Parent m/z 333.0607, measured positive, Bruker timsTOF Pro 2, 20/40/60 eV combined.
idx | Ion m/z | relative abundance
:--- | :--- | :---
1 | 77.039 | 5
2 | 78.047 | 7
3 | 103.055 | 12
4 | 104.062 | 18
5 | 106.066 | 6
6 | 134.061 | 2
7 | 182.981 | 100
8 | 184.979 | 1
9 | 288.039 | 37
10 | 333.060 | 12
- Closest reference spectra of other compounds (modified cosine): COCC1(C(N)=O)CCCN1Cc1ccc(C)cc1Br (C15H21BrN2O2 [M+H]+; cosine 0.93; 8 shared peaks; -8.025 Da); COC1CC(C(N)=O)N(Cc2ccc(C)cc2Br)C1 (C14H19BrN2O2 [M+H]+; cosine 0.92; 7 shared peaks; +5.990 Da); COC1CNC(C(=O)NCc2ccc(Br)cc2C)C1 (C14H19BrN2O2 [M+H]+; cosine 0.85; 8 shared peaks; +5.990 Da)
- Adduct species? [M+H]+
- So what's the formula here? C16H17BrN2O
- Losses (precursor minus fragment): CH3NO (formamide (or NH3 + CO)) to 288.039
- What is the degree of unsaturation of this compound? 9
- Present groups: amide; secondary amine; benzene ring; aryl bromide
- SMILES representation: Cc1cccc(CNC(C(N)=O)c2ccccc2)c1Br
